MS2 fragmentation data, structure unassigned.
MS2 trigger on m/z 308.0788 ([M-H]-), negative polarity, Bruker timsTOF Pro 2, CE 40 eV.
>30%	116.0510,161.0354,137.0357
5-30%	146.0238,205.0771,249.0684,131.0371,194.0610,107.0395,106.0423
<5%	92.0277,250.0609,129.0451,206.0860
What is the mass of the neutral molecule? 309.0862
Ion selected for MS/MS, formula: C15H10N5O3-
What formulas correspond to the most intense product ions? 137.0357 C6H5N2O2-; 107.0395 C6H5NO-
Ion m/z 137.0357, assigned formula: C6H5N2O2-
What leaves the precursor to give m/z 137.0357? C9H5N3O
Neutral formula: C15H11N5O3
How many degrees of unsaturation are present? 13
Predicted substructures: amide, nitro, benzene ring
Predicted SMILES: c1ccccc1-n1cc(C(=O)Nc2cccc([N+](=O)[O-])c2)nn1
